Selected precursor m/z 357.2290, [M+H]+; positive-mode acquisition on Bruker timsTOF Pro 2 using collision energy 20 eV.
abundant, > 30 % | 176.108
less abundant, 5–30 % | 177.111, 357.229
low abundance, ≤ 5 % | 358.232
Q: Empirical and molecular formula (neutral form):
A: C20H28N4O2
Q: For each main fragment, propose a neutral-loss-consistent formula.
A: 176.108 C11H14NO+
Q: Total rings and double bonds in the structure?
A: 9
Q: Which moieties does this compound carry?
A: alcohol; secondary amine; aniline nitrogen; benzene ring; morpholine; pyrazole
Q: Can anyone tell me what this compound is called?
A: rac-(1R,2R)-2-({[2-(morpholin-4-yl)phenyl]methyl}amino)-4-[(1H-pyrazol-1-yl)methyl]cyclopentan-1-ol
Q: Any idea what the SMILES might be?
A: OC1CC(Cn2cccn2)CC1NCc1ccccc1N1CCOCC1
